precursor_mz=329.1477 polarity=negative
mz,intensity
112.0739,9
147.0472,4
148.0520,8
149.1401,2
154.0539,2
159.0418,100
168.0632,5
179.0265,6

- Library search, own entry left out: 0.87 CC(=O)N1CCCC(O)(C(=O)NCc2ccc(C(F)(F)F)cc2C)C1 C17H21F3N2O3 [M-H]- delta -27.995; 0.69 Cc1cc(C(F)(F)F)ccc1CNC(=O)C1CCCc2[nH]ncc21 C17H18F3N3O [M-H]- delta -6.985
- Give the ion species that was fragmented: [M-H]-
- Monoisotopic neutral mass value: 330.1555
- Which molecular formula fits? C16H21F3N2O2
- Deduce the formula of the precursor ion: C16H20F3N2O2-
- Major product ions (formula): 168.0632 C9H8F2N-; 159.0418 C8H6F3-
- Enter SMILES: c1cc(CNC(=O)NC2CCC(CO)C2)c(C)cc1C(F)(F)F
- Instrument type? Bruker timsTOF Pro 2
- Energy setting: 60 eV
- CCS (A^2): 178.0
